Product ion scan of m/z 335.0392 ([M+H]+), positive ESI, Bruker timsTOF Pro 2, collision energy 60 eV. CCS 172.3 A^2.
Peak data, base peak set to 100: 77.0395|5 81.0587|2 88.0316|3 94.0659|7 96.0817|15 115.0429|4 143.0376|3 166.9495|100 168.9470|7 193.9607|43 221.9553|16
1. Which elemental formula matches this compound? C15H15BrN2O2
2. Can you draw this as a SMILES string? O=C(c1cc2c(Br)cccc2[nH]1)N1CC(O)C2(CC2)C1
